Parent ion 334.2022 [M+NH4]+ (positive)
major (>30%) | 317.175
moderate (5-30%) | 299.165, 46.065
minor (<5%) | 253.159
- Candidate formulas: C14H27F3O2S (0.0 ppm), C20H20N4 (-1.3 ppm), C19H24O4 (+2.9 ppm), C17H26F2OS (+3.6 ppm); 15 CHNOPSFCl formulas within 5 ppm
- Identify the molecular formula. C19H24O4
- Precursor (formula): C19H28NO4+
- What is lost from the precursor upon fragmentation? H3N (ammonia from the adduct) to 317.175
- Unsaturation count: 8
- Compound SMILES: C1=C2C(=O)OC(=O)C3=C(CCCC3(C)C)C2(O)CCC1(C)C=C
- MS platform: Orbitrap ID-X
- CE: NCE 15%
